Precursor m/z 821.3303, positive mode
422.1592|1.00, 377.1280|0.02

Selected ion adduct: [2M+Na]+
What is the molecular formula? C23H21N5O2
Instrument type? Bruker timsTOF Pro 2
Which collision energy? 60 eV
Collision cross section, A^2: 281.2
